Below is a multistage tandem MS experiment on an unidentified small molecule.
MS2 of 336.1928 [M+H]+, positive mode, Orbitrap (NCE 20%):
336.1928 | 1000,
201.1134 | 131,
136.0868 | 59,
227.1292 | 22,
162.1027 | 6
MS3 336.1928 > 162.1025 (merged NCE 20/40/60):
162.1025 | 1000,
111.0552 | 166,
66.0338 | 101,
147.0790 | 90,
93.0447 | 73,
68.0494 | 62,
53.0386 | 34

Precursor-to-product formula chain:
C18H22N7+ -(C9H10N4)-> C9H12N3+
Question: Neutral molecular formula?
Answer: C18H21N7
Question: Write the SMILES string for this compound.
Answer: c1c(C2CC2)nn2ccnc(N3CCN(c4nccc(C)n4)CC3)c12
Question: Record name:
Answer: 2-(4-{2-cyclopropylpyrazolo[1,5-a]pyrazin-4-yl}piperazin-1-yl)-4-methylpyrimidine
